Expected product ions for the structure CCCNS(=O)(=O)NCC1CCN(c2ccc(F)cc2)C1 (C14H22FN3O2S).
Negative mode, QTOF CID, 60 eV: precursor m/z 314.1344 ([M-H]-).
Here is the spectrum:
205.992; 5 / 175.990; 4 / 137.038; 43 "C3H9N2O2S-" / 79.979; 75 "H2NO2S-" / 64.969; 100 "HO2S-"
Ion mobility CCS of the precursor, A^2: 197.9
